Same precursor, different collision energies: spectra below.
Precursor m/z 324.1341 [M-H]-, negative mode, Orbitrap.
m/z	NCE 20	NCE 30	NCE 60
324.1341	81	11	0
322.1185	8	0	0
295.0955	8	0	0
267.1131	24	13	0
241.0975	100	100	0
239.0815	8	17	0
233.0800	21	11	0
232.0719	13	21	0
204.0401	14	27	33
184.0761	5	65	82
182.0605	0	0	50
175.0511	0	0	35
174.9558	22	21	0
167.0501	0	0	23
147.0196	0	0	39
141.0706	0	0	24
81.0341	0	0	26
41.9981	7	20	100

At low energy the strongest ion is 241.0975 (C14H13N2O2-), but at high energy 41.9981 (CNO-) outgrows it.
What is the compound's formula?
C18H19N3O3
Tentative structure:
CNC(=O)c1cc(C(=O)NC2CC2)cn(Cc2ccccc2)c1=O
